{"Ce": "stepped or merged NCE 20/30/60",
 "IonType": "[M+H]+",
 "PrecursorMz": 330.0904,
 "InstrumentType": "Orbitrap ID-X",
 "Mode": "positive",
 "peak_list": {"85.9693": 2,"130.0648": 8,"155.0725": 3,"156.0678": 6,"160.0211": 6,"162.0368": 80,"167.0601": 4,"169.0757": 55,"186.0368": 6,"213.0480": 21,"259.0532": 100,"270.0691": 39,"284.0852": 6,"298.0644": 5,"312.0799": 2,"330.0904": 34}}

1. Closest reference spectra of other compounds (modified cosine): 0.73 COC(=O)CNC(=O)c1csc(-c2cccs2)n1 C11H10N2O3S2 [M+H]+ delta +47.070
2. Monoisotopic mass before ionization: 329.0834
3. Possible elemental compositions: C16H15N3O3S (-0.9 ppm), C13H19ClF3NOS (+1.0 ppm), C11H16ClN7OS (+1.7 ppm), C9H18ClFN5O3P (+3.5 ppm); 37 CHNOPSFCl formulas within 5 ppm
4. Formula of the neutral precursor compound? C16H15N3O3S
5. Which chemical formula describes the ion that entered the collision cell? C16H16N3O3S+
6. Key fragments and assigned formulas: 298.0644 C15H12N3O2S+, 284.0852 C15H14N3OS+, 270.0691 C14H12N3OS+, 213.0480 C12H9N2S+, 130.0648 C9H8N+
7. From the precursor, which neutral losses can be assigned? CH4O (methanol) to 298.0644, CH2O2 (formic acid (or H2O + CO)) to 284.0852
8. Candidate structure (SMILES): COC(=O)CNC(=O)c1csc(-c2cc3ccccc3n2C)n1
